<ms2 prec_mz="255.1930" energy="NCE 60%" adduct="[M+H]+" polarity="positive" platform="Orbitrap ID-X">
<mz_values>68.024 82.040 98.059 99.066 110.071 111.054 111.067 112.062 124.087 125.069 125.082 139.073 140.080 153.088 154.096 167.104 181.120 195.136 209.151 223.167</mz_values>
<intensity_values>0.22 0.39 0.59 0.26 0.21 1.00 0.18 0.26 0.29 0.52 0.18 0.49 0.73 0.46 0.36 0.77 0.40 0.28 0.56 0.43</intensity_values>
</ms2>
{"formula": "C11H22N6O", "fragments": "209.151 C9H17N6+, 167.104 C6H11N6+, 140.080 C4H8N6+, 139.073 C4H7N6+, 125.069 C4H7N5+", "smiles": "CCCNc1nc(NCCC)nc(N(C)OC)n1"}
